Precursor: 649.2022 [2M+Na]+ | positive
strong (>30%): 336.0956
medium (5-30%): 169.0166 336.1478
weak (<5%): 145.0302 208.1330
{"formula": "C16H15N3O4", "fragments": "336.0956 C16H15N3NaO4+", "groups": "amide, benzene ring, morpholine, furan", "smiles": "Cc1nnc(C2CN(C(=O)c3cc4ccccc4o3)CCO2)o1", "instrument": "Bruker timsTOF Pro 2", "collision_energy": "60 eV", "ccs": "243.2"}
